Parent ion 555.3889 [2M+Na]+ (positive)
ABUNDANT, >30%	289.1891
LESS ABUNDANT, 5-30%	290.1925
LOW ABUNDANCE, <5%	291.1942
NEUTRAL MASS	266.1994
FORMULA	C15H26N2O2
PRECURSOR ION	C30H52N4NaO4+
INSTRUMENT	Bruker timsTOF Pro 2
COLLISION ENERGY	stepped 20/40/60 eV
CCS	257.1
